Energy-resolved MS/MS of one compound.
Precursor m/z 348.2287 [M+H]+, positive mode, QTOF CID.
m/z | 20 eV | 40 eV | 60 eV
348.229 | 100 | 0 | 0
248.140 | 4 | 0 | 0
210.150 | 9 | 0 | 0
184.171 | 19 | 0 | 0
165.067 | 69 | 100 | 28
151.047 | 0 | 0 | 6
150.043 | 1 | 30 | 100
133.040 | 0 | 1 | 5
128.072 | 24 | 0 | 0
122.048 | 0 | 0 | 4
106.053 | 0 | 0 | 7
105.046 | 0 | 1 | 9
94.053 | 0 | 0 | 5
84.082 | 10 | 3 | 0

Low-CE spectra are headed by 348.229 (C19H30N3O3+); high-CE spectra are headed by 150.043 (C7H6N2O2+).
FRAGMENTS	184.171 C11H22NO+; 165.067 C8H9N2O2+; 150.043 C7H6N2O2+; 128.072 C6H10NO2+; 84.082 C5H10N+
FORMULA	C19H29N3O3
SMILES	COc1ncc(C)cc1NC(=O)N1CCC(OCC2CCCC2)CC1
